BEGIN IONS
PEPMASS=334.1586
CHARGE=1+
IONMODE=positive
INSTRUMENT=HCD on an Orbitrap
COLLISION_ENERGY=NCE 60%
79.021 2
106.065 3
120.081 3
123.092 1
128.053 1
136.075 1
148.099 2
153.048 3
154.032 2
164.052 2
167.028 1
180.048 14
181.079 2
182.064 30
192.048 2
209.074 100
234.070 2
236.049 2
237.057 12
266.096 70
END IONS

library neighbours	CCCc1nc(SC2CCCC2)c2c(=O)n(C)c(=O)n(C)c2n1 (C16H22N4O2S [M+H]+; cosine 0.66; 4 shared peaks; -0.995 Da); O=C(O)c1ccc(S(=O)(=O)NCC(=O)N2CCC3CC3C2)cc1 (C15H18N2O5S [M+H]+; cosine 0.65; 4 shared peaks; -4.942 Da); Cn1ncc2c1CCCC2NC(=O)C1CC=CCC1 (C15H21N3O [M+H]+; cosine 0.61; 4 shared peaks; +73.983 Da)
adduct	[M+H]+
neutral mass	333.1511
candidate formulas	C17H23N3O2S (+0.7 ppm), C17H20F5N (-0.8 ppm), C13H26ClF2NO4 (-1.6 ppm); 25 CHNOPSFCl formulas within 5 ppm
formula	C17H23N3O2S
fragments	266.096 C12H16N3O2S+, 237.057 C10H11N3O2S+
smiles	CCCc1cnc2c(c1SC1CCCC1)c(=O)n(C)c(=O)n2C
